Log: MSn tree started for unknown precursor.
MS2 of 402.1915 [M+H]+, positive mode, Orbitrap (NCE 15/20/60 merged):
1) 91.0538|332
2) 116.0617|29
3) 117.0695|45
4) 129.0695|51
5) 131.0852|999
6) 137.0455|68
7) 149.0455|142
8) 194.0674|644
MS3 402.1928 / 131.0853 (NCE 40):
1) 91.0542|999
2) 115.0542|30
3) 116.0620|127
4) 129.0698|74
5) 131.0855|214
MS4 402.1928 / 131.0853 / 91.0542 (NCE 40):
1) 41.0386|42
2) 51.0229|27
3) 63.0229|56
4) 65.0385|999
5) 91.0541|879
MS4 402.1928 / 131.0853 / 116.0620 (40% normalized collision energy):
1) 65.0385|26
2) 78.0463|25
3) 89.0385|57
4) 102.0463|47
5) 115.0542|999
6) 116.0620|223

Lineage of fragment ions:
C23H24N5O2+, minus C13H13N5O2 gives C10H11+, minus C3H4 gives C7H7+
C23H24N5O2+, minus C13H13N5O2 gives C10H11+, minus CH3 gives C9H8+
{"formula": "C23H23N5O2", "smiles": "O=C(Cn1ncc2c(=O)[nH]cnc21)NC(CCCc1ccccc1)c1ccccc1"}
